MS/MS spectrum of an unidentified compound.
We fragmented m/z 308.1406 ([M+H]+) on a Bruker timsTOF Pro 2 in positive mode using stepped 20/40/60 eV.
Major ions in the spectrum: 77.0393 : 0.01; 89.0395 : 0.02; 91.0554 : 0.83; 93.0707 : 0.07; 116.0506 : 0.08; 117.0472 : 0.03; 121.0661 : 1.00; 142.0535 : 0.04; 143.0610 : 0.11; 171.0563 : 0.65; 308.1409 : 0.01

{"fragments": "171.0563 C10H7N2O+; 121.0661 C8H9O+; 91.0554 C7H7+", "formula": "C18H17N3O2", "rdbe": "12", "groups": "amide; methoxy; benzene ring; pyrazole", "smiles": "c1ccnn1-c1ccc(C(=O)NCc2ccccc2OC)cc1"}
